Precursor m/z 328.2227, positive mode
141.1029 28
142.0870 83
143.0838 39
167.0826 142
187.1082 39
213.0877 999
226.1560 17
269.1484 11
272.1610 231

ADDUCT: [M+H]+
NEUTRAL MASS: 327.2158
CANDIDATE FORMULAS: C14H31F2N3OS (-0.5 ppm), C16H29N3O4 (-1.2 ppm), C9H29N9O2S (-3.3 ppm), C9H26FN9O3 (+3.5 ppm), C19H28F3N (-6.0 ppm); 18 CHNOPSFCl formulas within 10 ppm
FORMULA: C16H29N3O4
FRAGMENTS: 272.1610 C12H22N3O4+; 213.0877 C9H13N2O4+; 187.1082 C8H15N2O3+; 167.0826 C8H11N2O2+; 142.0870 C7H12NO2+
GROUPS: ester, amide, imide, secondary amine, urea
SMILES: O=C(NCCC)NC(=O)CNC1(C(=O)OC(C)(C)C)CCCC1
NAME: tert-butyl 1-({2-oxo-2-[(propylcarbamoyl)amino]ethyl}amino)cyclopentane-1-carboxylate
INSTRUMENT: Bruker timsTOF Pro 2
COLLISION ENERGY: 20 eV
CCS: 186.5
